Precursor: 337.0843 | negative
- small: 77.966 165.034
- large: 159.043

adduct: [M-H]-
candidate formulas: C13H17F3N2O3S (+1.1 ppm), C9H16FN6O5P (+3.5 ppm), C8H18ClF3N6OS (+3.6 ppm), C12H22ClF3O3S (-4.3 ppm); 94 CHNOPSFCl formulas within 10 ppm
formula: C13H17F3N2O3S
fragments: 159.043 C8H6F3-
groups: sulfonamide; benzene ring; morpholine; trifluoromethyl
smiles: O=S(=O)(NCCc1ccc(C(F)(F)F)cc1)N1CCOCC1
instrument: Bruker timsTOF Pro 2
collision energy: 40 eV
ccs: 174.4
